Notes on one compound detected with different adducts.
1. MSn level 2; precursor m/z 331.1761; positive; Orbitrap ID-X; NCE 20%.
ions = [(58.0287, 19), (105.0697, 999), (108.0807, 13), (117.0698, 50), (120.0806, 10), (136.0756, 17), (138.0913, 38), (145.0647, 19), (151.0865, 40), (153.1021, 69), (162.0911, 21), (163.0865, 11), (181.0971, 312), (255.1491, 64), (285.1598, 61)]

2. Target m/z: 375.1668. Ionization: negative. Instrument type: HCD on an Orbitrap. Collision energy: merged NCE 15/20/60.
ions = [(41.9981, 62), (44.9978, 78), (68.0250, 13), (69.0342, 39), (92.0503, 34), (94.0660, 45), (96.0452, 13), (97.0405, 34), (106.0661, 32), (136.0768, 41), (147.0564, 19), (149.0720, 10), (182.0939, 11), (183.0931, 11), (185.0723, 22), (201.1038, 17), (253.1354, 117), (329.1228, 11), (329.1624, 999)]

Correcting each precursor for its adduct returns 330.1688 from 331.1761 as [M+H]+; 330.1686 from 375.1668 as [M+HCOO]-.
1. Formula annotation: C17H22N4O3
2. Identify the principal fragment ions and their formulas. from the [M+H]+ precursor, 151.0865 C8H11N2O+; 105.0697 C8H9+
3. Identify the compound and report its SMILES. CC(NC(=O)Cn1cc(C2(O)CCOCC2)nn1)c1ccccc1
